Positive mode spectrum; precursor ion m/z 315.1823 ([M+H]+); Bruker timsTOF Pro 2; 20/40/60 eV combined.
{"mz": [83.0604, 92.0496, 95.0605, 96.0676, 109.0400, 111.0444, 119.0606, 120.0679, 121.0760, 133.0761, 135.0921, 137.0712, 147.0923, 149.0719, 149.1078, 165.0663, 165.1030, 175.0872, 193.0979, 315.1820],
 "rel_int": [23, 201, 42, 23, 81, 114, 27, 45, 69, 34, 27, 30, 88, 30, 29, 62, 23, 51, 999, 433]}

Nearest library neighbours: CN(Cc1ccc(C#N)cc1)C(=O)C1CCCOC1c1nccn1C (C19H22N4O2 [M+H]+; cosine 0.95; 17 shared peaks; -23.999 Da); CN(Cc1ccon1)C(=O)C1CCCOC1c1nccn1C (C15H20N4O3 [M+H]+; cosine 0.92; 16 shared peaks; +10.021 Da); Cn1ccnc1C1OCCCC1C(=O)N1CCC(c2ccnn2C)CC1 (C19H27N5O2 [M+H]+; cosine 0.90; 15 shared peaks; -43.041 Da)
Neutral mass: 314.1743
Possible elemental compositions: C10H22N10S (+0.2 ppm), C9H24ClFN8O (+1.5 ppm), C17H22N4O2 (+2.4 ppm), C16H26O6 (+6.6 ppm); 28 CHNOPSFCl formulas within 10 ppm
Neutral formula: C17H22N4O2
Report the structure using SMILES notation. CN(Cc1cccnc1)C(=O)C1CCCOC1c1nccn1C
